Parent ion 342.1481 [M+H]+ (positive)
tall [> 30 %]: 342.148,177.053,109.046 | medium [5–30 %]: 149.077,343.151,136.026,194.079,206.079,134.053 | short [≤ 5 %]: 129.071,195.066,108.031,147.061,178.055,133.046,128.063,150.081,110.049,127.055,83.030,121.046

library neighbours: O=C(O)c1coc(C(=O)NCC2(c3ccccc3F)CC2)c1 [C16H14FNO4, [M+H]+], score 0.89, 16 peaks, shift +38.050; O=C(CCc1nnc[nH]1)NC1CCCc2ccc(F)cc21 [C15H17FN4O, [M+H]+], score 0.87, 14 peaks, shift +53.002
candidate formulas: C10H21ClF5N5 (+0.8 ppm), C16H16FN7O (+2.3 ppm), C16H24NO5P (+4.7 ppm), C20H20FNO3 (-5.6 ppm), C11H22F2N5O3P (-5.9 ppm); 53 CHNOPSFCl formulas within 10 ppm
formula: C16H16FN7O
precursor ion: C16H17FN7O+
rdbe: 12
smiles: n1nc[nH]c1-n1nc(C(=O)N2CCCC2c2cccc(F)c2)nc1C
name: 3-[2-(3-fluorophenyl)pyrrolidine-1-carbonyl]-5-methyl-1-(4H-1,2,4-triazol-3-yl)-1H-1,2,4-triazole
instrument: Bruker timsTOF Pro 2
collision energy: 20/40/60 eV combined
ccs: 181.3
